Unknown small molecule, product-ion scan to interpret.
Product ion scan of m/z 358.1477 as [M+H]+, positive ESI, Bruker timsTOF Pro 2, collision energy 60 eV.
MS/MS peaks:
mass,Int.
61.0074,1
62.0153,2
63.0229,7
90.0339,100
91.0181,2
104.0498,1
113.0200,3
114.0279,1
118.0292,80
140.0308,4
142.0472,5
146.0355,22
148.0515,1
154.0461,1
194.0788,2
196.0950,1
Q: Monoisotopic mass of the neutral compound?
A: 357.1401
Q: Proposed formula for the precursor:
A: C18H18F2N5O+
Q: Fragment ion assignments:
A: 146.0355 C7H4N3O+, 90.0339 C6H4N+, 63.0229 C5H3+
Q: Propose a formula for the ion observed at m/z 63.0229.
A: C5H3+
Q: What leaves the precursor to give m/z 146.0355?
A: C11H14F2N2
Q: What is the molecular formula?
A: C18H17F2N5O
Q: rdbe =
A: 12
Q: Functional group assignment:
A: amide, aniline nitrogen, benzene ring, pyrrolidine, aryl fluoride
Q: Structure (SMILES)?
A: O=C(NCC1CCN(c2ccc(F)c(F)c2)C1)c1ccc2[nH]nnc2c1
